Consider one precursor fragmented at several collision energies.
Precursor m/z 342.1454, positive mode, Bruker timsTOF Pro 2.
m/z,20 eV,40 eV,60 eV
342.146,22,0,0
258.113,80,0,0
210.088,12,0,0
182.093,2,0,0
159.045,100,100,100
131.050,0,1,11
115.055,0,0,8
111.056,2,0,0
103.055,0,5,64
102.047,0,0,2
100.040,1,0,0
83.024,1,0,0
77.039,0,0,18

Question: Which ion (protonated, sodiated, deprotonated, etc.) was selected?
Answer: [M+H]+
Question: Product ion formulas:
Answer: 258.113 C15H16NO3+; 210.088 C9H12N3O3+; 159.045 C10H7O2+; 131.050 C9H7O+; 103.055 C8H7+; 77.039 C6H5+
Question: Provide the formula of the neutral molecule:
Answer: C18H19N3O4
Question: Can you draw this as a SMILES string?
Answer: COC1CC(c2nc(C)no2)N(C(=O)c2oc3ccccc3c2C)C1
